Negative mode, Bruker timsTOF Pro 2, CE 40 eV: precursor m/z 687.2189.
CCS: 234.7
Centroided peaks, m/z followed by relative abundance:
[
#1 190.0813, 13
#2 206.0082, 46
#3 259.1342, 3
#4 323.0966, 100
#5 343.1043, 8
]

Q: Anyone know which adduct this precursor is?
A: [2M-H]-
Q: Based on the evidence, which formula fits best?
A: C14H18F2N4O2S
